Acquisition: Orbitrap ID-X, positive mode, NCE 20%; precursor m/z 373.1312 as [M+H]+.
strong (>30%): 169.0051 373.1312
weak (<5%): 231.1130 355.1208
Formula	C20H21ClN2O3
Neutral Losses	H2O (water) to 355.1208
Groups	amide; lactam; methoxy; benzene ring; aryl chloride
Smiles	COc1ccc(Cl)cc1C(=O)Nc1ccc(C)c(N2CCCCC2=O)c1
